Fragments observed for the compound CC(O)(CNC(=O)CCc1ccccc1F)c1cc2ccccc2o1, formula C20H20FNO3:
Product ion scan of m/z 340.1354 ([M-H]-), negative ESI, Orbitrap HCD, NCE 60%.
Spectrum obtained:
<peaks>
117.034 : 100
146.060 : 70
160.076 : 26
158.060 : 12
184.076 : 11
186.055 : 10
144.044 : 9
</peaks>
